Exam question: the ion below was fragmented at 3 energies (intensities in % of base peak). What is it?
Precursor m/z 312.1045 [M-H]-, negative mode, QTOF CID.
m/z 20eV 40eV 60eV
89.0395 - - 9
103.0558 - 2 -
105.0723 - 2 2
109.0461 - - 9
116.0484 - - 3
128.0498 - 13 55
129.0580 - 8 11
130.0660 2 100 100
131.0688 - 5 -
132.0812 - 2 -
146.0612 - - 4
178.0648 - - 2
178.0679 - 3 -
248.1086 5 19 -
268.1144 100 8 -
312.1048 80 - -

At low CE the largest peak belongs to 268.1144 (C17H15FNO-); by high CE, 130.0660 (C9H8N-) is largest.
Q: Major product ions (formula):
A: 268.1144 C17H15FNO-; 248.1086 C17H14NO-; 130.0660 C9H8N-; 129.0580 C9H7N-; 128.0498 C9H6N-
Q: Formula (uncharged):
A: C18H16FNO3
Q: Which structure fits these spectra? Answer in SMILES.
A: c1cc(C(=O)N2CCc3cc(C(=O)O)ccc3C2)ccc1CF
